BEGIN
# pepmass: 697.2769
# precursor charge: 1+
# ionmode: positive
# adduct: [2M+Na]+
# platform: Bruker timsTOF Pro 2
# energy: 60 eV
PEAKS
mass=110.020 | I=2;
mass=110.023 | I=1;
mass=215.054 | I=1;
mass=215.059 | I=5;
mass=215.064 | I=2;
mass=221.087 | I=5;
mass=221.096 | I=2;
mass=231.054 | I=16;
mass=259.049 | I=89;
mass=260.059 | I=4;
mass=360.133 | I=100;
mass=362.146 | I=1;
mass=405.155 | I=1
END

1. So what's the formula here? C16H20FN3O4
2. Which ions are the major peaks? 360.133 C16H20FN3NaO4+, 259.049 C11H9FN2NaO3+, 231.054 C10H9FN2NaO2+
3. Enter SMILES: CCOC1CN(C(=O)C(CC(N)=O)NC(=O)c2ccccc2F)C1
